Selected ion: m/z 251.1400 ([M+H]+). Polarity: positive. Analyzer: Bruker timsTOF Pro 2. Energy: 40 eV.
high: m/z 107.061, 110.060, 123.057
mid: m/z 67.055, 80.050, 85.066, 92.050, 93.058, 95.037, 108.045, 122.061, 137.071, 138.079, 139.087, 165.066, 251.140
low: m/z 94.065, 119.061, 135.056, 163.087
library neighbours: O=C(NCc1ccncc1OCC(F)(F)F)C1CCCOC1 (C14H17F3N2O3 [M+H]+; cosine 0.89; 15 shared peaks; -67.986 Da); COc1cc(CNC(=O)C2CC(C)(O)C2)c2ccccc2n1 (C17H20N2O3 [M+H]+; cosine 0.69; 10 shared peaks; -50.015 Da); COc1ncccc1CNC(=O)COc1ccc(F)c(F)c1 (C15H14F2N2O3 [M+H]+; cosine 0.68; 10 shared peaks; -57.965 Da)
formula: C13H18N2O3
precursor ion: C13H19N2O3+
fragments: 139.087 C7H11N2O+; 138.079 C7H10N2O+; 123.057 C6H7N2O+; 110.060 C6H8NO+; 107.061 C6H7N2+
smiles: COc1cnccc1CNC(=O)C1CCCOC1
